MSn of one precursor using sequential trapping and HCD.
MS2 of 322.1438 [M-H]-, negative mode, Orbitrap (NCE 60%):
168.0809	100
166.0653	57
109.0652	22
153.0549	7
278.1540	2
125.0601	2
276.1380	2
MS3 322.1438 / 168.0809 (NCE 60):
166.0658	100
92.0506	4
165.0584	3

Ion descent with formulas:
C20H20NO3-, minus C8H10O3 gives C12H10N-
{"formula": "C20H21NO3", "smiles": "O=C(O)C1CCCCC1C(=O)Nc1ccccc1-c1ccccc1"}
